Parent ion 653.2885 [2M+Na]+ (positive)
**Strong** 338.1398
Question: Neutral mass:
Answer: 315.1504
Question: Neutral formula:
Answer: C15H25NO4S
Question: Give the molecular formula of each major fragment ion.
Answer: 338.1398 C15H25NNaO4S+
Question: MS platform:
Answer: Bruker timsTOF Pro 2
Question: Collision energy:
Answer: 40 eV
Question: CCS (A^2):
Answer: 259.4
